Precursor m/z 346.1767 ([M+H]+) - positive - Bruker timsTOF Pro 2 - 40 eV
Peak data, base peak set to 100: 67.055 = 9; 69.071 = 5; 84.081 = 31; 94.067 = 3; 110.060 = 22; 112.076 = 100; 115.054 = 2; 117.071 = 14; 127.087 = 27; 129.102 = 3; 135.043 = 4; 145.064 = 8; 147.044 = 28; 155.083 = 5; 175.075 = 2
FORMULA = C18H23N3O4
SMILES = NC(=O)C1CCN(C(=O)NCC2(c3ccc4c(c3)OCO4)CC2)CC1
